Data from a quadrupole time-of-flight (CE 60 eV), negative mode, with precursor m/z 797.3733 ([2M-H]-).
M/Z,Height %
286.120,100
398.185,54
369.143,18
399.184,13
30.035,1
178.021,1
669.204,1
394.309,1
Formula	C20H25N5O4
Fragments	286.120 C15H16N3O3-
Groups	amide, benzene ring, piperidine, pyrazole
Smiles	CCOc1cc(C(=O)NC2CCN(C(=O)c3ccc(C(N)=O)cc3)CC2C)n[nH]1
